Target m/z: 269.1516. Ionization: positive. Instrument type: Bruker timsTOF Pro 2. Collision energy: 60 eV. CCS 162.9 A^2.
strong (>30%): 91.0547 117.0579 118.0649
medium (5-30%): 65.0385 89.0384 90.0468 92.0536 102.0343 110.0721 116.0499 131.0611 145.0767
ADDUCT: [M+H]+
NEUTRAL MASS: 268.1436
FORMULA: C14H16N6
RDBE: 10
SMILES: Cc1cc(CNc2ccn(C)n2)ccc1-n1cncn1
NAME: 1-methyl-N-{[3-methyl-4-(1H-1,2,4-triazol-1-yl)phenyl]methyl}-1H-pyrazol-3-amine
